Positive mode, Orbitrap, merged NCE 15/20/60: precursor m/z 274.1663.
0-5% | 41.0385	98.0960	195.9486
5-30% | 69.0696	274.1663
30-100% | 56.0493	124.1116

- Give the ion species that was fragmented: [M+H]+
- Exact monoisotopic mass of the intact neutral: 273.1590
- Provide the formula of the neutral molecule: C14H19N5O
- Product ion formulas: 124.1116 C8H14N+; 69.0696 C5H9+; 56.0493 C3H6N+
- Number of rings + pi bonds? 8
- Structural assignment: Cn1ccc(-c2noc(C3CCN3C3CCCC3)n2)n1
